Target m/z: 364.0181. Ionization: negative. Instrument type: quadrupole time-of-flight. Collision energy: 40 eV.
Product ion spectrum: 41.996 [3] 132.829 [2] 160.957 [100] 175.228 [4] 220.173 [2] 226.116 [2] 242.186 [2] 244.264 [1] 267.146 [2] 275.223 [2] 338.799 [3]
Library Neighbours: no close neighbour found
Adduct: [M-H]-
Formula: C14H17Cl2NO4S
Fragments: 160.957 C6H3Cl2O-
Groups: amide, sulfone, benzene ring, aryl chloride
Smiles: CC(Oc1ccc(Cl)cc1Cl)C(=O)NC1CCS(=O)(=O)CC1
